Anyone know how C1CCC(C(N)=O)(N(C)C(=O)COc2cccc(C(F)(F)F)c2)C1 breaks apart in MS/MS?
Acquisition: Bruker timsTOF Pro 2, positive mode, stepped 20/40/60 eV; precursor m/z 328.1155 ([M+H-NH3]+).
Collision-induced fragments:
95.030/3, 96.081/2, 98.097/47, 110.097/26, 127.036/19, 145.027/63, 147.043/10, 175.037/33, 272.126/24, 300.121/100, 328.115/4
CCS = 169.4
